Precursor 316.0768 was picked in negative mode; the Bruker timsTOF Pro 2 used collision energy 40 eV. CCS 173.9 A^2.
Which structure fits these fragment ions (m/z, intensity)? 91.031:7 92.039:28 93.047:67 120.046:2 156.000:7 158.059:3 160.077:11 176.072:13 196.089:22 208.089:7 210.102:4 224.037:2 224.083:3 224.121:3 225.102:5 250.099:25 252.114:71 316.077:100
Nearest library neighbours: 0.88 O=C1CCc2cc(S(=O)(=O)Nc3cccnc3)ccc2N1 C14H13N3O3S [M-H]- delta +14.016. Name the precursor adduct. [M-H]-. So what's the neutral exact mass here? 317.0834. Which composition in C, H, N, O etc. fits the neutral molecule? C15H15N3O3S. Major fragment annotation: 160.077 C10H10NO-, 93.047 C5H5N2-, 92.039 C5H4N2-. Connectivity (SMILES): O=C1CCCc2cc(S(=O)(=O)Nc3cccnc3)ccc2N1.
